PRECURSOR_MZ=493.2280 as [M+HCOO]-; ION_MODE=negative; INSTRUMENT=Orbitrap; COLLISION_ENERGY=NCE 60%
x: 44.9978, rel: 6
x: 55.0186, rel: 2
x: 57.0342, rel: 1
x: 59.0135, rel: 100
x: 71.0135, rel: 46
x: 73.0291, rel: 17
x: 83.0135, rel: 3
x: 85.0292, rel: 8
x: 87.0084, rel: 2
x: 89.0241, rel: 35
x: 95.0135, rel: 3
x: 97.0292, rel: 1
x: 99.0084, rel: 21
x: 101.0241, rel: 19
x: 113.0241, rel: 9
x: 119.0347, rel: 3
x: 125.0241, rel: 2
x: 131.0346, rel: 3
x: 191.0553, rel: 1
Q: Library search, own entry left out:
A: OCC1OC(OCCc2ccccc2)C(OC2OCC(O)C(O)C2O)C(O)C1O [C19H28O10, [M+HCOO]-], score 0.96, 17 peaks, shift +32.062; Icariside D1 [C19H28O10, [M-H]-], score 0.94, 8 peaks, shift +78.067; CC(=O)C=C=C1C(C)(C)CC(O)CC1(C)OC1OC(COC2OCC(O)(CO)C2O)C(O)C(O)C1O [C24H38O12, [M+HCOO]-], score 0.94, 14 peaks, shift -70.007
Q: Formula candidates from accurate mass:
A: C13H31F3N10O2S (-1.4 ppm), C18H36N6O3S2 (+1.7 ppm), C21H36O10 (-2.3 ppm), C24H39Cl2FO2 (-2.9 ppm), C25H37ClN2OS (-3.8 ppm); 72 CHNOPSFCl formulas within 5 ppm
Q: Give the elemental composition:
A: C21H36O10
Q: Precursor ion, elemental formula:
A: C22H37O12-
Q: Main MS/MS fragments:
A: 89.0241 C3H5O3-, 71.0135 C3H3O2-, 59.0135 C2H3O2-
Q: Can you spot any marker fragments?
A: 113.0241 = hexuronic-acid or hexose ring fragment, 59.0135 = acetate or sugar cross-ring ion
Q: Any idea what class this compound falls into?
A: Lipids and lipid-like molecules > Prenol lipids > Terpene glycosides
Q: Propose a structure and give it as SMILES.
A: CC(C)=CCCC(C)=CCOC1OC(COC2OCC(O)(CO)C2O)C(O)C(O)C1O
Q: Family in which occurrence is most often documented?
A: Hypoxidaceae
